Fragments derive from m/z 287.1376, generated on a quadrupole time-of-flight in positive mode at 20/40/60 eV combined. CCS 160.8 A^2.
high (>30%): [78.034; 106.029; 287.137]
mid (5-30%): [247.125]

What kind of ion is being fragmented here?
[M+H]+
What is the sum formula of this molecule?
C14H17F3N2O
Give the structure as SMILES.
CCCC1(C(F)(F)F)CCCN1C(=O)c1ccccn1
Chemical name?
2-[2-propyl-2-(trifluoromethyl)pyrrolidine-1-carbonyl]pyridine
